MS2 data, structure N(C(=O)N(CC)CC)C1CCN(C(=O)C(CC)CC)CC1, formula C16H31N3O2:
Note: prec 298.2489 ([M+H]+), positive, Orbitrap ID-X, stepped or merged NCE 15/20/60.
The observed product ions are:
[41.038,8] C3H5+, [43.054,14] C3H7+, [44.013,16] CH2NO+, [56.049,3] C3H6N+, [71.085,19] C5H11+, [72.044,50] C3H6NO+, [74.096,78] C4H12N+, [84.080,16] C5H10N+, [100.076,80] C5H10NO+, [127.086,35] C6H11N2O+, [181.170,9] C11H21N2+, [200.176,17] C10H22N3O+, [225.160,100] C12H21N2O2+, [298.249,52] C16H32N3O2+
